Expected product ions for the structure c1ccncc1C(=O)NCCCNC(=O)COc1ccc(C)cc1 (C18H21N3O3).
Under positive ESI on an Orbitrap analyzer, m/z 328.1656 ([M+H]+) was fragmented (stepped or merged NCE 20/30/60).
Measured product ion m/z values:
strong, over 30%: 106.028 [C6H4NO+],163.087 [C9H11N2O+],205.134 [C12H17N2O+],206.118 [C12H16NO2+],328.166 [C18H22N3O3+]
medium, 5 to 30%: 78.033 [C5H4N+],91.054 [C7H7+],98.084 [C5H10N2+],99.068 [C5H9NO+],121.065 [C8H9O+],135.055 [C7H7N2O+]
weak, up to 5%: 56.049 [C3H6N+],93.070 [C7H9+],96.044 [C5H6NO+],119.060 [C7H7N2+],149.071 [C8H9N2O+],164.020,192.113 [C10H14N3O+],310.155 [C18H20N3O2+]
